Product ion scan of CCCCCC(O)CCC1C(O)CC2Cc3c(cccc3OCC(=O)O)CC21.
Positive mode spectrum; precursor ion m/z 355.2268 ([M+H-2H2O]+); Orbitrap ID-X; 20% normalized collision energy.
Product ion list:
**big peaks [above 30% of base peak]** 203.0703 243.1018 95.0852 355.2274 151.1479 191.0703 215.0705 217.0860 257.1174 109.1009 81.0696
**mid-size peaks [5-30%]** 197.0960 309.2215 271.1335 157.0646 97.1009
